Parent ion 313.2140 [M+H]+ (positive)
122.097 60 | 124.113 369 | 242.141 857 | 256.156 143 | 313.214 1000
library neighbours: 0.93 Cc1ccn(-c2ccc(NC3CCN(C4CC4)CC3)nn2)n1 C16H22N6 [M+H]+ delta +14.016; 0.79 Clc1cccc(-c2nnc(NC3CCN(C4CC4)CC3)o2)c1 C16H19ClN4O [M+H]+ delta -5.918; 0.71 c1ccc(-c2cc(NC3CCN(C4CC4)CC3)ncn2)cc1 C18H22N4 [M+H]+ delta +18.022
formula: C17H24N6
precursor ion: C17H25N6+
smiles: Cc1cc(C)n(-c2ccc(NC3CCN(C4CC4)CC3)nn2)n1
instrument: Bruker timsTOF Pro 2
collision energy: 20 eV
ccs: 175.9
